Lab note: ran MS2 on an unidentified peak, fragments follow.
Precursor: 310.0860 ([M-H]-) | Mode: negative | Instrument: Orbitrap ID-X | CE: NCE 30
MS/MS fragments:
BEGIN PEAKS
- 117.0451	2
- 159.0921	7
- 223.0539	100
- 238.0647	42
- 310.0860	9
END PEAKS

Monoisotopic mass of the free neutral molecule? 311.0940
The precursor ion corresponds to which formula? C13H16N3O4S-
Fragmentation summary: 238.0647 C10H12N3O2S-, 223.0539 C10H11N2O2S-, 159.0921 C10H11N2-
Which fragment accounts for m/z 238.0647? C10H12N3O2S-
Loss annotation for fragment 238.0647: C3H4O2
Based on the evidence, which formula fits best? C13H17N3O4S
What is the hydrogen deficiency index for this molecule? 7
List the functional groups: carboxylic acid, sulfonamide, benzene ring, pyrazole
Give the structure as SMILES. CC(NS(=O)(=O)c1ccc2c(cnn2C(C)C)c1)C(=O)O
